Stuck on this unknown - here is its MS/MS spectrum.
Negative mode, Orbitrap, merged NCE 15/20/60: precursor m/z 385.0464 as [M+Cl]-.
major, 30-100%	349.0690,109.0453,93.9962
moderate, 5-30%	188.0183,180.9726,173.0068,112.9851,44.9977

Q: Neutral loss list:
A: ClH (hydrogen chloride) to 349.0690
Q: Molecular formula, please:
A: C13H19FN2O4S2
Q: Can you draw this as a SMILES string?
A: Cc1ccc(S(=O)(=O)N2CCCC(NS(C)(=O)=O)C2)cc1F
